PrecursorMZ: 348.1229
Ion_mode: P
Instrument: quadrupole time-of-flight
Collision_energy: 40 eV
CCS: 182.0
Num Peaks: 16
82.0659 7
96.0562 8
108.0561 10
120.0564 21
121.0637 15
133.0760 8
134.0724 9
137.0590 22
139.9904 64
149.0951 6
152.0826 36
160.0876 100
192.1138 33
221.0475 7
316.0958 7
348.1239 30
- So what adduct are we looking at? [M+H]+
- Molecular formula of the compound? C16H18ClN5O2
- Structure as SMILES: COC1CC(CNC(=O)c2ccncc2Cl)N(c2ccncn2)C1
